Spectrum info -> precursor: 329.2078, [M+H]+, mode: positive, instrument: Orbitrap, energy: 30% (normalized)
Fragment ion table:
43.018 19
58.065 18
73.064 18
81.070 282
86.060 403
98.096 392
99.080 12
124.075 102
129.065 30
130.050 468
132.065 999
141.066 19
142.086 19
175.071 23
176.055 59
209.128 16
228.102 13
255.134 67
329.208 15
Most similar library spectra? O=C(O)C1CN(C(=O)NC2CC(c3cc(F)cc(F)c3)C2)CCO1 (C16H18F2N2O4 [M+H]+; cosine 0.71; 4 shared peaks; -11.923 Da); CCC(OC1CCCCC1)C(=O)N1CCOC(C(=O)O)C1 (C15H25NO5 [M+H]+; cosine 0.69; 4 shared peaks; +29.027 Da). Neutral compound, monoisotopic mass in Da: 328.1998. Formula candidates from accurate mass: C13H29FN2O6 (-1.3 ppm), C16H28N2O5 (+2.1 ppm), C14H30F2N2O2S (+2.8 ppm); 12 CHNOPSFCl formulas within 5 ppm. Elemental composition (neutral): C16H28N2O5. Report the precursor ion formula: C16H29N2O5+. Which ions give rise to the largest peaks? 132.065 C5H10NO3+; 130.050 C5H8NO3+; 98.096 C6H12N+; 86.060 C4H8NO+; 81.070 C6H9+. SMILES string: CCCCOC1CC(NC(=O)N2CCOC(C(=O)O)C2)C1(C)C.
